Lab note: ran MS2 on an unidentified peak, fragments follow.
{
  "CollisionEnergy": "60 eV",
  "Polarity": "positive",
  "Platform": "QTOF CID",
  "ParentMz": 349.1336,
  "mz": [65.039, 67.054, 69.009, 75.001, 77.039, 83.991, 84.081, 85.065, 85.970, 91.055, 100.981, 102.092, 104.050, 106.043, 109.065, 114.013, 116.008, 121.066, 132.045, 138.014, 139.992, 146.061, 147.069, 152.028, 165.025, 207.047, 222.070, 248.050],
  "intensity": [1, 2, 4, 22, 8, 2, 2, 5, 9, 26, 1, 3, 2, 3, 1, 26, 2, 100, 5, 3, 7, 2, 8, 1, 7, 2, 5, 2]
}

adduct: [M+H]+
formula: C16H20N4O3S
smiles: COc1cccc(Cc2nnc(NC(=O)NCC3CCCO3)s2)c1
name: 3-{5-[(3-methoxyphenyl)methyl]-1,3,4-thiadiazol-2-yl}-1-[(oxolan-2-yl)methyl]urea
